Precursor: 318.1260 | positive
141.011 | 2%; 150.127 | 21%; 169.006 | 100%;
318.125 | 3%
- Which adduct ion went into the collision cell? [M+H]+
- What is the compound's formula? C16H19N3O2S
- Precursor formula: C16H20N3O2S+
- Formula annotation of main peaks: 169.006 C6H5N2O2S+; 150.127 C10H16N+
- how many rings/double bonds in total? 9
- Which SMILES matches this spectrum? CC(C)(C)c1ccc(NC(=O)CSc2nccc(=O)[nH]2)cc1
- Instrument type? Orbitrap ID-X
- Collision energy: NCE 20
